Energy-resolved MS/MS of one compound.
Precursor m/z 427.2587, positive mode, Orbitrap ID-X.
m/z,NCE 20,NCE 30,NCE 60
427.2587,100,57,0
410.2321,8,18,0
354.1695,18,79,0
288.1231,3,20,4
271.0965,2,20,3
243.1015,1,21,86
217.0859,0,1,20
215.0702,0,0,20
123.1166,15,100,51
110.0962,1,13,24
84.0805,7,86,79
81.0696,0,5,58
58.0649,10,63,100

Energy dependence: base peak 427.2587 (C25H35N2O4+) at low CE -> 58.0649 (C3H8N+) at high CE.
{"adduct": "[M+H]+", "fragments": "410.2321 C25H32NO4+, 354.1695 C21H24NO4+, 288.1231 C16H18NO4+, 271.0965 C16H15O4+, 243.1015 C15H15O3+, 217.0859 C13H13O3+, 215.0702 C13H11O3+, 123.1166 C9H15+", "formula": "C25H34N2O4", "smiles": "Cc1cc(OC(C)C(=O)NC2CC(C)(C)NC(C)(C)C2)c2c3c(c(=O)oc2c1)CCC3"}
